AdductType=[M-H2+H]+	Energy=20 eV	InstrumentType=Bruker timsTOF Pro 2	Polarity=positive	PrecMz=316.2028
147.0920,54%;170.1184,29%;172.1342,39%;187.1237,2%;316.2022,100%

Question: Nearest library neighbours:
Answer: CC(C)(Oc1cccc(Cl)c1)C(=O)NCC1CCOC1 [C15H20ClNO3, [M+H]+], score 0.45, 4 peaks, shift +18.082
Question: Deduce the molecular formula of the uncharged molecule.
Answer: C18H27N3O2
Question: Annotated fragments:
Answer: 172.1342 C9H18NO2+, 170.1184 C9H16NO2+, 147.0920 C9H11N2+
Question: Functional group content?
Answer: alcohol, tertiary amine, benzene ring, pyrrolidine, imidazole
Question: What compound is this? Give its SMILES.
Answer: c1ccc2nc(C3CCCN3CC(O)COCC)n(CC)c2c1
Question: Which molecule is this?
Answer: 1-ethoxy-3-[2-(1-ethyl-1H-1,3-benzodiazol-2-yl)pyrrolidin-1-yl]propan-2-ol
